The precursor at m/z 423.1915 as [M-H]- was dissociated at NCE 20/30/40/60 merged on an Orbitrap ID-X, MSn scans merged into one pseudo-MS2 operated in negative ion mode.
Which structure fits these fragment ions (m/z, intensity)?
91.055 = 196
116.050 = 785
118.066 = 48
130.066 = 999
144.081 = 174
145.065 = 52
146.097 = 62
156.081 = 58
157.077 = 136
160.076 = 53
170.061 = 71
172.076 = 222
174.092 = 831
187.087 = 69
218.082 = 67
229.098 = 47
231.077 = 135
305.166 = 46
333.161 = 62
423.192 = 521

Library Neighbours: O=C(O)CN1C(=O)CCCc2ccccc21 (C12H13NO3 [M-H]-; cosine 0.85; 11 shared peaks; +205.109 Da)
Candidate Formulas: C17H25FN8O4 (+1.2 ppm), C24H28N2O5 (-2.5 ppm), C17H33N2O8P (+3.1 ppm), C18H26F2N8S (+4.4 ppm); 67 CHNOPSFCl formulas within 5 ppm
Formula: C24H28N2O5
Class: Carboxylic acids and derivatives / Amino acids, peptides, and analogues
Groups: carboxylic acid; ester; lactam; secondary amine; benzene ring
Name: benazepril
Smiles: CCOC(=O)C(CCc1ccccc1)NC1CCc2ccccc2N(CC(=O)O)C1=O
